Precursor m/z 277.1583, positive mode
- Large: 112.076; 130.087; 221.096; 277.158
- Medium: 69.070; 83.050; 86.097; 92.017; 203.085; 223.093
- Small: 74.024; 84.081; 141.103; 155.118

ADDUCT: [M+H]+
NEUTRAL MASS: 276.1508
CANDIDATE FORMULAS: C12H21F5O (-0.8 ppm), C12H24N2O3S (+0.9 ppm), C17H21FO2 (-5.6 ppm); 14 CHNOPSFCl formulas within 10 ppm
FORMULA: C12H24N2O3S
FRAGMENTS: 221.096 C8H17N2O3S+, 203.085 C8H15N2O2S+, 112.076 C6H10NO+, 86.097 C5H12N+, 69.070 C5H9+
RDBE: 2
GROUPS: sulfone, urea, pyrrolidine
SMILES: CC1CCN(C(=O)NCCS(=O)(=O)C(C)(C)C)C1
INSTRUMENT: Bruker timsTOF Pro 2
COLLISION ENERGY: stepped 20/40/60 eV
CCS: 163.7
